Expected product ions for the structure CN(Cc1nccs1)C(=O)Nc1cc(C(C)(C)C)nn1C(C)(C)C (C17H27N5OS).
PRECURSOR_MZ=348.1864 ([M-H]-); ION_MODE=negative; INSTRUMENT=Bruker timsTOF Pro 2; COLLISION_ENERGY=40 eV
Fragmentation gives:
83.9921 38 C3H2NS-
127.0337 11 C5H7N2S-
148.0524 4
149.0601 4
164.0831 100 C8H10N3O-
219.1621 4 C12H19N4-
348.1872 22 C17H26N5OS-
